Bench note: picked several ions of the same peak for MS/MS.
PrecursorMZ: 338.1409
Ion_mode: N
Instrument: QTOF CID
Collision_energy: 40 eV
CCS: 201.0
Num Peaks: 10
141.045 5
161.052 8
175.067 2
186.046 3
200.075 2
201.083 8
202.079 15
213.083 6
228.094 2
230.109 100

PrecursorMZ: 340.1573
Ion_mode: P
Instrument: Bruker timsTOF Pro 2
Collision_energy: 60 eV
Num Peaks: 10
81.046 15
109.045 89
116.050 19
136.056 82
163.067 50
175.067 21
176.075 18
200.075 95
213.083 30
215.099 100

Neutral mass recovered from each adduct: 339.1482 from 338.1409 as [M-H]-; 339.1500 from 340.1573 as [M+H]+.
Neutral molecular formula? C18H18FN5O. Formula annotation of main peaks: from the [M-H]- precursor, 230.109 C13H13FN3-, 213.083 C13H10FN2-, 202.079 C11H9FN3-, 201.083 C12H10FN2-, 161.052 C9H6FN2-. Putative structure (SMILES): c1(F)ccccc1-c1c[nH]c(C2CCCN2C(=O)Cc2ccn[nH]2)n1.
